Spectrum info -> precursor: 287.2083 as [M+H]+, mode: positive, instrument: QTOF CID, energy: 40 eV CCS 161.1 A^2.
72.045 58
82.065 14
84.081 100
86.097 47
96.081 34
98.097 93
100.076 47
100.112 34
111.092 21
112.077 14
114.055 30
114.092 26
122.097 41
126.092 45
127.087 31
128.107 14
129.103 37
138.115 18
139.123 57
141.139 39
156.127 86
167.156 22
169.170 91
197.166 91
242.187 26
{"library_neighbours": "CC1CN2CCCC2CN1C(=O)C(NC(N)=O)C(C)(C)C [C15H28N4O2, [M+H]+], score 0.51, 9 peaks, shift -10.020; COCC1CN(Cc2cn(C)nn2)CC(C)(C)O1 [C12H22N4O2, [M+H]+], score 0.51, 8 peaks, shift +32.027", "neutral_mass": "286.2005", "candidate_formulas": "C13H26N4O3 (+1.9 ppm), C11H23FN8 (-6.8 ppm), C13H26F4N2 (-7.6 ppm)", "formula": "C13H26N4O3", "fragments": "197.166 C11H21N2O+, 98.097 C6H12N+, 84.081 C5H10N+", "smiles": "C(CC)(C(N)=O)N1CCN(C(CC)C(N)=O)CC(O)C1"}
